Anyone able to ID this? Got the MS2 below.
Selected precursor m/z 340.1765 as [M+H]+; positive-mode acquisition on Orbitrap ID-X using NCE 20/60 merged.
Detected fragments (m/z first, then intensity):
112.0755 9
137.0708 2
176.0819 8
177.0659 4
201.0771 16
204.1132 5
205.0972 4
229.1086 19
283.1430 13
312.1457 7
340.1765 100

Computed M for [M+H]+: 340.1765 - 1.0073 = 339.1692
Note: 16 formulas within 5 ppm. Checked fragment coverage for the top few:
C14H26FNO7 -0.3 ppm, 74%
C18H29NOS2 +0.5 ppm, 74%
C18H21N5O2 -0.9 ppm, 100%
C9H23FN9O2P -1.2 ppm, 87%
C13H22ClN9 +1.6 ppm, 89%
Given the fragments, C18H21N5O2 is the most plausible formula (-0.9 ppm; RDBE 11).
Working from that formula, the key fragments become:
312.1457 C16H18N5O2+, loss of ethylene (C2H4)
204.1132 C11H14N3O+, loss of C7H8N2O
176.0819 C9H10N3O+, loss of C9H12N2O
Fragmentation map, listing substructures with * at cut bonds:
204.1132 *Nc1nc(C)c2cc(OCC)ccc2n1
176.0819 *Nc1nc(C)c2cc(O*)ccc2n1
Verdict: CCOc1ccc2nc(Nc3nc(=O)c(CC)c(C)[nH]3)nc(C)c2c1 (formula C18H21N5O2).
